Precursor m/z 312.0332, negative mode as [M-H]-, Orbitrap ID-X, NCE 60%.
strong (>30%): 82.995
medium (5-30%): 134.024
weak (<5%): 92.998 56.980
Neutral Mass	313.0409
Formula	C16H11NO4S
Fragments	92.998 C5HO2-; 82.995 C4H3S-
Groups	ester, amide, benzene ring, furan, thiophene
Smiles	O=C(Oc1cccc(NC(=O)c2cccs2)c1)c1ccco1
